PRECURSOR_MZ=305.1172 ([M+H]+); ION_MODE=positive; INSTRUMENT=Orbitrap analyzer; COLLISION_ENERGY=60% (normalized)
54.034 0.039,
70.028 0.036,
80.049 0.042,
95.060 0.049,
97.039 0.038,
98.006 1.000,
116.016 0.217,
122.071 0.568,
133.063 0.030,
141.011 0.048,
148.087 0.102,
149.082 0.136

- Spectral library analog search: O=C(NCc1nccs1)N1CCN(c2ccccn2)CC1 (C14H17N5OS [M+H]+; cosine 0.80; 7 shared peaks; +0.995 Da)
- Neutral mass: 304.1106
- Formula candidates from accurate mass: C11H18FN4O3P (-0.4 ppm), C7H19Cl2FN8 (+1.8 ppm), C12H20N2O5S (+2.1 ppm), C13H16N6OS (-2.3 ppm), C11H22ClFO6 (+3.4 ppm); 26 CHNOPSFCl formulas within 5 ppm
- Proposed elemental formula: C13H16N6OS
- What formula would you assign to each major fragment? 149.082 C7H9N4+, 148.087 C8H10N3+, 141.011 C5H5N2OS+, 122.071 C6H8N3+, 98.006 C4H4NS+, 95.060 C5H7N2+, 80.049 C5H6N+, 54.034 C3H4N+
- Which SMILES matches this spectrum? O=C(NCc1nccs1)N1CCN(c2ncccn2)CC1
